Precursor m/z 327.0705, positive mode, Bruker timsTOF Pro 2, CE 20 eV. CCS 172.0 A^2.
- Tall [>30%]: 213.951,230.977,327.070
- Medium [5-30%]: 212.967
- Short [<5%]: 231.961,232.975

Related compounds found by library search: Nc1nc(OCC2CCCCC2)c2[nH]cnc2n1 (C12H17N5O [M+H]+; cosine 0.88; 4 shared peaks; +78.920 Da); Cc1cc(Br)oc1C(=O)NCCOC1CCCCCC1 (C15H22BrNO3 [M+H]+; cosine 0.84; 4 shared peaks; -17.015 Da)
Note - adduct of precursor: [M+H]+
Formula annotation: C14H19BrN2O2
Formula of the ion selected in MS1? C14H20BrN2O2+
Write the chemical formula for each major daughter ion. 230.977 C7H8BrN2O2+, 213.951 C7H5BrNO2+, 212.967 C7H6BrN2O+
SMILES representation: Cn1cc(Br)c(=O)c(C(=O)NC2CCCCCC2)c1
